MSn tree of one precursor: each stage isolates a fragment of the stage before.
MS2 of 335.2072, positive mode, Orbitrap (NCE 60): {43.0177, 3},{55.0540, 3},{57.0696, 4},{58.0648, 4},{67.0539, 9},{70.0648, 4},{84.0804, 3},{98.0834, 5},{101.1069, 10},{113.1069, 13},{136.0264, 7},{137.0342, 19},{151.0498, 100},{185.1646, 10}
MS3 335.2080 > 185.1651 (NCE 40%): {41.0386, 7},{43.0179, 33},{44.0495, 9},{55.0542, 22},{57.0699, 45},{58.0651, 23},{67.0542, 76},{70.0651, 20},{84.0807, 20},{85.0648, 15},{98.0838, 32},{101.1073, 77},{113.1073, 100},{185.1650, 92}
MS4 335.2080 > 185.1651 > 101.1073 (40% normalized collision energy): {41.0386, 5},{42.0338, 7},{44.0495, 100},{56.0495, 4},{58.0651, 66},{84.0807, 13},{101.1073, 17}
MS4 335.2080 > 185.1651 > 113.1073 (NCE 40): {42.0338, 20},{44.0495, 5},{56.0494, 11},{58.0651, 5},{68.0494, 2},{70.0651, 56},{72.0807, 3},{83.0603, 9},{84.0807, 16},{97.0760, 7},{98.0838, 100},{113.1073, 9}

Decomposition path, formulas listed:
C17H27N4O3+ -(C7H6N2O2)-> C10H21N2O+ -(C5H8O)-> C5H13N2+
C17H27N4O3+ -(C7H6N2O2)-> C10H21N2O+ -(C4H8O)-> C6H13N2+
{"adduct": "[M+H]+", "formula": "C17H26N4O3", "smiles": "C(=O)(Nc1ccnc(OC)c1)N1CCN(C2CCOCC2)CC1C"}
